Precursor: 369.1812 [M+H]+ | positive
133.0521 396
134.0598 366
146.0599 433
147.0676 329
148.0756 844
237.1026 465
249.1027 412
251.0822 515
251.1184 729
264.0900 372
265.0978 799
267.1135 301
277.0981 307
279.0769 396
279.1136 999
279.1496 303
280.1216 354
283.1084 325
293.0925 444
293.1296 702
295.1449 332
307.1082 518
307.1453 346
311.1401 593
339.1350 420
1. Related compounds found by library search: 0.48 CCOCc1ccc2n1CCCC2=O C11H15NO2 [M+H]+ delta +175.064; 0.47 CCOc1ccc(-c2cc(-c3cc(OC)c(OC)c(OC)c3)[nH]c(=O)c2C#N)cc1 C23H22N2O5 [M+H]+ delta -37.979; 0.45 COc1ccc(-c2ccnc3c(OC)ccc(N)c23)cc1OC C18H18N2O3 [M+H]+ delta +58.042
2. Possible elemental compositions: C21H24N2O4 (+0.9 ppm), C14H24N8O2S (-1.0 ppm), C11H22F2N8O4 (+1.9 ppm); 32 CHNOPSFCl formulas within 5 ppm
3. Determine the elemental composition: C21H24N2O4
4. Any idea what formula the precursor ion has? C21H25N2O4+
5. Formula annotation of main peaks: 339.1350 C19H19N2O4+, 311.1401 C18H19N2O3+, 307.1453 C19H19N2O2+, 307.1082 C18H15N2O3+, 293.1296 C18H17N2O2+, 293.0925 C17H13N2O3+, 280.1216 C17H16N2O2+, 279.1136 C17H15N2O2+
6. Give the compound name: Tubulin inhibitor 1
7. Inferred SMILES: CCOc1ccc(-c2cn(C)nc2-c2cc(OC)c(OC)c(OC)c2)cc1
8. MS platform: Orbitrap ID-X
9. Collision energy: NCE 60%
